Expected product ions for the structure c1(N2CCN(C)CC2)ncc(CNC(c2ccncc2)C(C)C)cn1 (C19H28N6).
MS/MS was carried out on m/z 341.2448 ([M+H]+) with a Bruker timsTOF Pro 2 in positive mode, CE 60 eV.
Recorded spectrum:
strong (>30%): 80.0501 [C5H6N+] 107.0609 [C6H7N2+] 135.0794 [C7H9N3+] 136.0874 [C7H10N3+]
medium (5-30%): 97.0769 [C5H9N2+] 98.0843 [C5H10N2+] 122.0720 [C6H8N3+] 134.0717 [C7H8N3+] 148.0876 [C8H10N3+] 162.1027 [C9H12N3+] 191.1290 [C10H15N4+]
CCS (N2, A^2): 175.3
